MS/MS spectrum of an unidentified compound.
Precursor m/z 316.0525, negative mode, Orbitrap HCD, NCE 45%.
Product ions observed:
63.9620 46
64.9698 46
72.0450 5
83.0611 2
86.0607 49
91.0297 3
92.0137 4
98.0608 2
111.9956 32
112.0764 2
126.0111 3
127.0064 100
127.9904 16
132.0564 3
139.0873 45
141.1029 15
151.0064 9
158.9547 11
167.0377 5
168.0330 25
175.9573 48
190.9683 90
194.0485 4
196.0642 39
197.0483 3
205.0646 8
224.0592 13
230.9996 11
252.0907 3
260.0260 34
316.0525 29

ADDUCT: [M-H]-
FORMULA: C12H16ClN3O3S
SMILES: CCC(=O)N1CCC(NS(=O)(=O)c2cncc(Cl)c2)C1
